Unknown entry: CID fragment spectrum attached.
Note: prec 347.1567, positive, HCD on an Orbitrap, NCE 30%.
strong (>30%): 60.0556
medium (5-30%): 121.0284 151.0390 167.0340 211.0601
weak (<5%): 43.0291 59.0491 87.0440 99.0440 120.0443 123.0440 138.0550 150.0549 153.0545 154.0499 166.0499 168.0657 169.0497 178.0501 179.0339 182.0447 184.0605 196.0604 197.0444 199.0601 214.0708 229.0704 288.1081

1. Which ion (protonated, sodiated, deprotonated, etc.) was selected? [M+H]+
2. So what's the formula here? C13H22N4O7
3. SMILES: COC(C(O)CO)C1OC(C(=O)O)=CC(N=C(N)N)C1NC(C)=O
4. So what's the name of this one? Laninamivir
